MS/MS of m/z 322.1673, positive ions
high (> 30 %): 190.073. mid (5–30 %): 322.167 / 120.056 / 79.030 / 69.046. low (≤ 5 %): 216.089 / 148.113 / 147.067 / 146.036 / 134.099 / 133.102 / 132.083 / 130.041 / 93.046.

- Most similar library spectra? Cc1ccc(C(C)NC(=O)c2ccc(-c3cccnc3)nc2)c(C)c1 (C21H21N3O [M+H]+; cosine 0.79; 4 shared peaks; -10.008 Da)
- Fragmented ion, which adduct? [M+H]+
- Candidate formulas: C12H24ClF4N3 (+1.7 ppm), C18H19N5O (+3.3 ppm), C14H25ClFN3O2 (-5.9 ppm), C15H25F2NO2S (+8.1 ppm); 24 CHNOPSFCl formulas within 10 ppm
- what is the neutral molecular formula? C18H19N5O
- What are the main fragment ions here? 190.073 C8H8N5O+, 148.113 C10H14N+, 147.067 C7H7N4+, 133.102 C10H13+, 120.056 C6H6N3+, 79.030 C4H3N2+, 69.046 C3H5N2+
- SMILES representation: Cc1ccc(C)c(C(C)NC(=O)c2ccc(-n3ccnc3)nn2)c1
- Instrument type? Bruker timsTOF Pro 2
- Collision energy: 40 eV
- Collision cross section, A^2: 195.2
